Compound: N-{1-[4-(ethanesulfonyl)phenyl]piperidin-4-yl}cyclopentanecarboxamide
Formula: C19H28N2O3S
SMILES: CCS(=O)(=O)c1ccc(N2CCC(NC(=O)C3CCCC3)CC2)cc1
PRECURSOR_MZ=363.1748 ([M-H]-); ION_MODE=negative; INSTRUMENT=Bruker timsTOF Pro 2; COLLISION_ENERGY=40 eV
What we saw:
166.1236 : 100% / 111.0834 : 38% / 125.0964 : 7% / 138.0908 : 6% / 363.1702 : 5% / 184.0461 : 5%
Ion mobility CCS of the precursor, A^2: 199.5
